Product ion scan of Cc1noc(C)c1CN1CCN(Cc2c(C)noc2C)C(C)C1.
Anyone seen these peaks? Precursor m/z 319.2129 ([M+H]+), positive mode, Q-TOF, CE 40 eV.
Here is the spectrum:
68.0496 0.80 C4H6N+
82.0651 0.02 C5H8N+
99.0920 0.05 C5H11N2+
101.1076 0.19 C5H13N2+
110.0604 1.00 C6H8NO+
Ion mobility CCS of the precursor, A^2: 182.7
